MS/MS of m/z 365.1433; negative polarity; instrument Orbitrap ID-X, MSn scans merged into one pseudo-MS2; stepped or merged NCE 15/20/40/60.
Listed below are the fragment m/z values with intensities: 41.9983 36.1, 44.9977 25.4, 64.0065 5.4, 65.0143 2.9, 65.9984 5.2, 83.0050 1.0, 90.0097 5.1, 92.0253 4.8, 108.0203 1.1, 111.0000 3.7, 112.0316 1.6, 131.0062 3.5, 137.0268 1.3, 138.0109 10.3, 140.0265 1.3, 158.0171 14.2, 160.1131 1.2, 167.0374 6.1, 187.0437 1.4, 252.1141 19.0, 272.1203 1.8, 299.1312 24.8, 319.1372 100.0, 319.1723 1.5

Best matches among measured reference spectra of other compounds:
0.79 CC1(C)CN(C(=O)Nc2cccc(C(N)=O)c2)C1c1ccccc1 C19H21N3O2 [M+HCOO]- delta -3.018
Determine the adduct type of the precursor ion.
[M+HCOO]-
Theoretical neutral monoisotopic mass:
320.1449
What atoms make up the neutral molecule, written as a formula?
C16H18F2N4O
Give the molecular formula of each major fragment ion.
319.1372 C16H17F2N4O-, 299.1312 C16H16FN4O-, 252.1141 C15H14N3O-, 167.0374 C6H4FN4O-, 158.0171 C5H2F2N3O-, 138.0109 C5HFN3O-, 64.0065 C3N2-, 41.9983 CNO-
Identify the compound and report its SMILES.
Cc1ccccc1CC1CN(C(=O)Nc2cnn(C(F)F)c2)C1
